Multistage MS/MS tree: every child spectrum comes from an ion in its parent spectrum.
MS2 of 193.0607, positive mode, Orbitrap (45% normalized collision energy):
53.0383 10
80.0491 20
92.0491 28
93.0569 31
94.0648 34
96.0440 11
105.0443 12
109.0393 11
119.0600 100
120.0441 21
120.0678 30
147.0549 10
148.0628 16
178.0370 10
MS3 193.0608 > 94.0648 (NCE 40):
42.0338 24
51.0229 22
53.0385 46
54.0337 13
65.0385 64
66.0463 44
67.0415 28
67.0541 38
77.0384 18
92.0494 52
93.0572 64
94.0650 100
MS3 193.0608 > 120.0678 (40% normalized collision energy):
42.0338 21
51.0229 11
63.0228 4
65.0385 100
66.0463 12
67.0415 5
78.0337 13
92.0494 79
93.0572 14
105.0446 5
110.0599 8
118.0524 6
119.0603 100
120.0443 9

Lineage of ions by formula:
C9H9N2O3+ -(C2HO3)-> C7H8N2+
Which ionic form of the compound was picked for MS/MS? [M+H]+
Formula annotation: C9H8N2O3
Any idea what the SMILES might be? Cn1cc(-c2ccc(C(=O)O)o2)cn1
